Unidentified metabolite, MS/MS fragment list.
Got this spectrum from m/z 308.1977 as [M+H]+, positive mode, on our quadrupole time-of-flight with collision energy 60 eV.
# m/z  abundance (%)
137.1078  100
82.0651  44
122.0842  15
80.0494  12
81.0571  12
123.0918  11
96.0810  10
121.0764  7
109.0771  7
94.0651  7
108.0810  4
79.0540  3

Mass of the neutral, [M+H]+ basis: 308.1977 - 1.0073 = 307.1904 Da
Candidates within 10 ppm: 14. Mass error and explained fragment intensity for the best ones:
C9H25N9OS +0.5 ppm, 97%
C16H25N3O3 +2.7 ppm, 100%
C14H27F2N3S +3.4 ppm, 97%
C14H22FN7 -5.4 ppm, 100%
C10H26N7O2P +6.1 ppm, 97%
Equal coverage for C16H25N3O3 and C14H22FN7 in the MS/MS; the formula we report is C16H25N3O3 (+2.7 ppm, RDBE 6).
Annotated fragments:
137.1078 C8H13N2+, loss of C8H13NO3
123.0918 C7H11N2+, loss of C9H15NO3
122.0842 C7H10N2+, loss of C9H16NO3
96.0810 C6H10N+, loss of C10H16N2O3
82.0651 C5H8N+, loss of C11H18N2O3
81.0571 C5H7N+, loss of C11H19N2O3
80.0494 C5H6N+, loss of C11H20N2O3
Likely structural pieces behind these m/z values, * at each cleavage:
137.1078 *C(C)c1c(C)nn(C)c1C
96.0810 *C(C)CN(*)C1CC1
Confirmed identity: 3-[N-cyclopropyl-2-(1,3,5-trimethyl-1H-pyrazol-4-yl)propanamido]-2-methylpropanoic acid, C16H25N3O3, Cc1nn(C)c(C)c1C(C)C(=O)N(CC(C)C(=O)O)C1CC1
